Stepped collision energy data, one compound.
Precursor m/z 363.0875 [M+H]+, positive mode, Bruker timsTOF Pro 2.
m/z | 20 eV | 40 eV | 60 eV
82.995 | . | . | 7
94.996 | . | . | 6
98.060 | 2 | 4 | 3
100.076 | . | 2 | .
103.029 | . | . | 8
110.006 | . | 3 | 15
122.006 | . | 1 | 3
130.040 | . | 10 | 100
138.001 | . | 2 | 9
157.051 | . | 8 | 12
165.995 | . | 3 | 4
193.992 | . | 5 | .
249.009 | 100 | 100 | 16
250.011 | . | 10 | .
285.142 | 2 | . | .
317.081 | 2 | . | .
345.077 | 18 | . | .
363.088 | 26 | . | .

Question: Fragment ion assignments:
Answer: 345.077 C14H13N6O3S+; 249.009 C9H5N4O3S+; 157.051 C8H5N4+; 110.006 C5H4NS+
Question: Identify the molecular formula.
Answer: C14H14N6O4S
Question: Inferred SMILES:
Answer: CN1CCC(NC(=O)c2ccc3c(c2)S(=O)(=O)Nc2ncnn2-3)C1=O
